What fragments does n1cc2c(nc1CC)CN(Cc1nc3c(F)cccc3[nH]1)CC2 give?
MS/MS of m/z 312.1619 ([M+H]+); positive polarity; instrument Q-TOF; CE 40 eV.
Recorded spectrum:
	107.0609 -> 29 [C6H7N2+]
	120.0817 -> 44 [C8H10N+]
	121.0769 -> 22 [C7H9N2+]
	135.0925 -> 33 [C8H11N2+]
	136.0992 -> 23
	147.0893 -> 92
	149.0520 -> 32 [C8H6FN2+]
	149.1077 -> 34 [C9H13N2+]
	151.0674 -> 78 [C8H8FN2+]
	161.0949 -> 31 [C9H11N3+]
	162.1031 -> 247 [C9H12N3+]
	163.1105 -> 259 [C9H13N3+]
	176.1187 -> 999 [C10H14N3+]
Ion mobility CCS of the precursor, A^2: 176.2
